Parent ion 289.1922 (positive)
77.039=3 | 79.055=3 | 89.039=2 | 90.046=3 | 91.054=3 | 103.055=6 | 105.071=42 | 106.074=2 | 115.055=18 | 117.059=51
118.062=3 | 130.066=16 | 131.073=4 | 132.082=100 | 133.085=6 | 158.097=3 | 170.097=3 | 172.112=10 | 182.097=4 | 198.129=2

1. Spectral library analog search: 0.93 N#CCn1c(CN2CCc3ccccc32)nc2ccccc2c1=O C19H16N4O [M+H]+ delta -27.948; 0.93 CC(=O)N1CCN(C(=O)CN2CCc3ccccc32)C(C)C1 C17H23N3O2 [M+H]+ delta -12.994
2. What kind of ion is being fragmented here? [M+H]+
3. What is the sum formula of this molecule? C17H24N2O2
4. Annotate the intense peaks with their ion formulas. 182.097 C13H12N+; 172.112 C12H14N+; 132.082 C9H10N+; 130.066 C9H8N+; 117.059 C8H7N+; 115.055 C9H7+; 105.071 C8H9+; 103.055 C8H7+
5. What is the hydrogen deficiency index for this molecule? 7
6. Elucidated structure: CCOC1CC(CN2CCc3ccccc3C2C(N)=O)C1
7. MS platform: Bruker timsTOF Pro 2
8. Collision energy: 60 eV
